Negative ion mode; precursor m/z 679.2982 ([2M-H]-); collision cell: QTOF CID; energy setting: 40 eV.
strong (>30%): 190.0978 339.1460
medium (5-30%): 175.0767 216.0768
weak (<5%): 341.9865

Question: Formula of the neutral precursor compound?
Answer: C18H20N4O3
Question: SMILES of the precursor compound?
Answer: COc1ccc(NC(=O)Cc2c(C)nc3c(c2C)c(=O)[nH]n3C)cc1
